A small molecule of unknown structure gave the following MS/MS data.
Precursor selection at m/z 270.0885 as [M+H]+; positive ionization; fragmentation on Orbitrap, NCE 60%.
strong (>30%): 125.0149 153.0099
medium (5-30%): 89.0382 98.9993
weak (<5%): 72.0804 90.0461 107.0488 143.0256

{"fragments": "153.0099 C8H6ClO+, 125.0149 C7H6Cl+, 90.0461 C7H6+, 89.0382 C7H5+", "formula": "C13H16ClNO3", "smiles": "c1cc(C(=O)N(C)C(CC)C(=O)O)c(Cl)cc1C"}
